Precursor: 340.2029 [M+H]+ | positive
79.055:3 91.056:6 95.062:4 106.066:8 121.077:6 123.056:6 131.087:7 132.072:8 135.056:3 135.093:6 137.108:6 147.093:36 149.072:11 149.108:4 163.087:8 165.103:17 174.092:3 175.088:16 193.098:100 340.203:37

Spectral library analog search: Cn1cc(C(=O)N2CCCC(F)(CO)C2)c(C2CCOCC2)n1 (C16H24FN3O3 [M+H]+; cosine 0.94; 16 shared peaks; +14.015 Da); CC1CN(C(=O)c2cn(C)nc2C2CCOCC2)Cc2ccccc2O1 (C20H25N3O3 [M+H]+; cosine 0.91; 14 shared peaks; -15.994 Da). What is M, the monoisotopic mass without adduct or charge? 339.1947. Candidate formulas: C20H25N3O2 (+2.8 ppm), C12H30ClN7S (-4.6 ppm), C15H31FNO4P (-5.5 ppm), C15H25F4N3O (+6.6 ppm), C14H30ClN3O4 (+9.3 ppm); 29 CHNOPSFCl formulas within 10 ppm. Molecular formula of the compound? C20H25N3O2. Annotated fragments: 193.098 C10H13N2O2+, 175.088 C10H11N2O+, 165.103 C9H13N2O+, 163.087 C9H11N2O+, 149.072 C8H9N2O+, 147.093 C9H11N2+, 131.087 C10H11+, 106.066 C7H8N+. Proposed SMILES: CC1c2ccccc2CCN1C(=O)c1cn(C)nc1C1CCOCC1. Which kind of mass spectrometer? Bruker timsTOF Pro 2. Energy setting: stepped 20/40/60 eV. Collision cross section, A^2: 180.7.
